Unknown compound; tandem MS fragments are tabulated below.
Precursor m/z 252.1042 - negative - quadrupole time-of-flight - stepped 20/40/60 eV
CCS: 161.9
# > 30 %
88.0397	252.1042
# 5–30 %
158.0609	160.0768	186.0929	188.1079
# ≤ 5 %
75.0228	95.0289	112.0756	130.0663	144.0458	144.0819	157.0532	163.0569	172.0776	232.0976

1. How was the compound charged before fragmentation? [M-H]-
2. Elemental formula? C13H16FNO3
3. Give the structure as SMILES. CC(Cc1ccccc1F)C(=O)NC(C)C(=O)O
4. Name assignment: (2R)-2-{2-[(2-fluorophenyl)methyl]propanamido}propanoic acid
